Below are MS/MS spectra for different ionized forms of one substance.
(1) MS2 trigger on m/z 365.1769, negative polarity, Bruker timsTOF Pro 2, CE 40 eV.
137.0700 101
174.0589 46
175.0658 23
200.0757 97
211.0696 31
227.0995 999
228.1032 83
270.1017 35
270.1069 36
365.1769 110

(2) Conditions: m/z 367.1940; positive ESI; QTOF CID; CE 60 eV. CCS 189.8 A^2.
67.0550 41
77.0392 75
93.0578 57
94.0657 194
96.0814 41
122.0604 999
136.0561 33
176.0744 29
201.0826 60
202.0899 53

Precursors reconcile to 366.1842 from 365.1769 as [M-H]-; 366.1867 from 367.1940 as [M+H]+.
Formula	C21H23FN4O
Fragments	from the [M-H]- precursor, 270.1069 C15H13FN3O-; 227.0995 C14H12FN2-; 211.0696 C13H8FN2-; 200.0757 C12H9FN2-; 174.0589 C10H7FN2-
Smiles	Cc1ccn(C)c1C(=O)N1CCCCC1c1nc(-c2cccc(F)c2)c[nH]1
